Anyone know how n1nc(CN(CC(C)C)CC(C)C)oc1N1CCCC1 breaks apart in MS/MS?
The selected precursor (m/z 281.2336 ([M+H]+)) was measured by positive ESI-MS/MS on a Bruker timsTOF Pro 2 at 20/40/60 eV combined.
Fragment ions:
mz,intensity
86.097,9
98.061,16
100.113,8
142.160,100
152.082,43
281.235,2
CCS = 174.0
